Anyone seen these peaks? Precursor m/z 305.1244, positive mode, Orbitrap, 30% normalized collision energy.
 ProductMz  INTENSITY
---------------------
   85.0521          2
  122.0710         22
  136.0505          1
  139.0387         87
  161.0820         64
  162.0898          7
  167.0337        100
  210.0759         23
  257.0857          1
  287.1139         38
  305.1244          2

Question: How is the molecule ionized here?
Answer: [M+H]+
Question: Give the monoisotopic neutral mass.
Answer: 304.1172
Question: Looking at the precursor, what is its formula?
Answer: C14H17N4O4+
Question: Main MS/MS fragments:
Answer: 167.0337 C8H7O4+; 161.0820 C8H9N4+; 139.0387 C7H7O3+
Question: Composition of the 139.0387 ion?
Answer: C7H7O3+
Question: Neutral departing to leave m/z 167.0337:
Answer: C6H10N4
Question: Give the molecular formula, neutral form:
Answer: C14H16N4O4
Question: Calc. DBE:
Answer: 9
Question: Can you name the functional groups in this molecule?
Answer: amide; pyrimidine
Question: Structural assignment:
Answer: Cc1cc(=O)c(OCC(=O)NCCNc2ncccn2)co1
